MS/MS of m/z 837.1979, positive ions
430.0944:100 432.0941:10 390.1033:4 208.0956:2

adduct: [2M+Na]+
neutral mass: 407.1039
formula: C19H21NO7S
precursor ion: C38H42N2NaO14S2+
smiles: O=S(C)(=O)c1ccccc1C(=O)Nc1cc(OCC)c(OCC)cc1C(=O)O
instrument: Bruker timsTOF Pro 2
collision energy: 40 eV
ccs: 275.7
